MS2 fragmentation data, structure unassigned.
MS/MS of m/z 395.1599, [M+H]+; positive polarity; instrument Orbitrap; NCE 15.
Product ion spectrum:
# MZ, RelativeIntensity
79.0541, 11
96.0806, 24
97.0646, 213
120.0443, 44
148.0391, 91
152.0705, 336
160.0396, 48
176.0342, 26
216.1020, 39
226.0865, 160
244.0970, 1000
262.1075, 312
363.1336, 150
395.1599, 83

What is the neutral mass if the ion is [M+H]+? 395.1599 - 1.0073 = 394.1526 Da.
5 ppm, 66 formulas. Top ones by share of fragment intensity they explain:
C20H24F2N2O2S -0.1 ppm, 100%
C22H22N2O5 -0.6 ppm, 100%
C17H23ClN6O3 +1.5 ppm, 100%
C16H23N6O4P +2.0 ppm, 100%
C15H22N8O3S -2.4 ppm, 100%
Equal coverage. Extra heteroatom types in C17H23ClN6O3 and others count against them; C22H22N2O5 stands (-0.6 ppm, RDBE 13).
Assigned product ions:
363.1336 C21H19N2O4+, loss of methanol (CH4O)
244.0970 C14H14NO3+, loss of C8H9NO2
226.0865 C14H12NO2+, loss of C8H11NO3
216.1020 C13H14NO2+, loss of C9H9NO3
160.0396 C9H6NO2+, loss of C13H17NO3
152.0705 C8H10NO2+, loss of C14H13NO3
148.0391 C8H6NO2+, loss of C14H17NO3
120.0443 C7H6NO+, loss of C15H17NO4
97.0646 C6H9O+, loss of C16H14N2O4
Answer: C22H22N2O5, c1cccc2c1C(=O)N(CCCCCC(=O)Nc1ccc(C(=O)OC)cc1)C2=O
